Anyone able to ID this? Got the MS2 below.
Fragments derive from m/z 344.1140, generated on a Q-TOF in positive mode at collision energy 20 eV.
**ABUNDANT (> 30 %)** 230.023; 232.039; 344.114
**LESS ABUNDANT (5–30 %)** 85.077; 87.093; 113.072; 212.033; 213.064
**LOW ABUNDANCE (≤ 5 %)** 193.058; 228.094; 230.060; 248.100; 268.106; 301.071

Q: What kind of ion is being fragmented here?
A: [M+H]+
Q: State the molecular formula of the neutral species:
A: C14H13F4N5O
Q: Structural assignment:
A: O=C(c1nnn(-c2ccccc2F)c1C(F)(F)F)N1CCNCC1
Q: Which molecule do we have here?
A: 1-[1-(2-fluorophenyl)-5-(trifluoromethyl)-1H-1,2,3-triazole-4-carbonyl]piperazine
